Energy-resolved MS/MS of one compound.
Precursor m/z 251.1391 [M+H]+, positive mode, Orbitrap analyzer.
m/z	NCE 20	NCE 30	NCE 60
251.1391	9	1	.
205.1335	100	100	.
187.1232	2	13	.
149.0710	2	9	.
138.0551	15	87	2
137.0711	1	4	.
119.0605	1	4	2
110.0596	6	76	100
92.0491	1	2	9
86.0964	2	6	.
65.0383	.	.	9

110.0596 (C6H8NO+) becomes the base peak at high energy, while 205.1335 (C12H17N2O+) holds that role at low energy.
Which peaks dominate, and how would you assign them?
205.1335 C12H17N2O+; 187.1232 C12H15N2+; 138.0551 C7H8NO2+; 110.0596 C6H8NO+
Elemental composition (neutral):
C13H18N2O3
Putative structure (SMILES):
Cc1cccnc1C(=O)NC(CC(C)C)C(=O)O
